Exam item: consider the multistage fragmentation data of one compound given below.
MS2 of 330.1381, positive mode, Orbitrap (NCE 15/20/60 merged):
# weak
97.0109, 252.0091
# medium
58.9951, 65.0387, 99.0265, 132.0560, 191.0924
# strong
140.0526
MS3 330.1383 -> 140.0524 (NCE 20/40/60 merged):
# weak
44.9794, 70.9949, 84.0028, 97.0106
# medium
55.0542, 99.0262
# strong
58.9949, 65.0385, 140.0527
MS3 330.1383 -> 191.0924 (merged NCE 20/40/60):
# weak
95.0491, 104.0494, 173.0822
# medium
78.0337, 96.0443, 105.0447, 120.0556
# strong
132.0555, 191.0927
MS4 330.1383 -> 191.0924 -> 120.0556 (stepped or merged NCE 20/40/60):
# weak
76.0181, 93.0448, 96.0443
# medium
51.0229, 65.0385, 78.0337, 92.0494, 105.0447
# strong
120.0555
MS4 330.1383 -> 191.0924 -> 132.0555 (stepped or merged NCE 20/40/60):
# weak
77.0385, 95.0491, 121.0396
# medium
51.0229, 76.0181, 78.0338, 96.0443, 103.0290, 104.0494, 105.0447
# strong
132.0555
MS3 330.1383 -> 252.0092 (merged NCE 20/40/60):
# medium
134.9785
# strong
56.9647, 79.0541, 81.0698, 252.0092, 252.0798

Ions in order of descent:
C16H20N5OS+ -(C9H10N4O)-> C7H10NS+
C16H20N5OS+ -(C7H9NS)-> C9H11N4O+ -(C3H5NO)-> C6H6N3+
C16H20N5OS+ -(C7H9NS)-> C9H11N4O+ -(C2H5NO)-> C7H6N3+
How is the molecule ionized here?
[M+H]+
What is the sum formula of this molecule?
C16H19N5OS
SMILES:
Cc1nc(C)c(C(C)N(C)C(=O)Cn2ncc3cccnc32)s1
